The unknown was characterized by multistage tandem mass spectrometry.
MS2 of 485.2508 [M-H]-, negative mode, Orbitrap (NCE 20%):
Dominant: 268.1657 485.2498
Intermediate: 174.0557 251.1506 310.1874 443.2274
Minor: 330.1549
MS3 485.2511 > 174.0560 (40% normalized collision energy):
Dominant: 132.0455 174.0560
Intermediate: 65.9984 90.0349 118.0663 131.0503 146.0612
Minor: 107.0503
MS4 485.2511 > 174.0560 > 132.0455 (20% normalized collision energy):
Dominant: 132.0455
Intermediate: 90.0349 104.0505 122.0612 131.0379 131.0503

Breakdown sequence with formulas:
C24H33N6O5- -(C14H25N5O3)-> C10H8NO2- -(C2H2O)-> C8H6NO-
Provide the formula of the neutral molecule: C24H34N6O5
Assigned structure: CC(=O)NC(CC(C)C)C(=O)NC(CCCN=C(N)N)C(=O)Nc1ccc2c(C)cc(=O)oc2c1
Known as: Ac-Leu-Arg-AMC
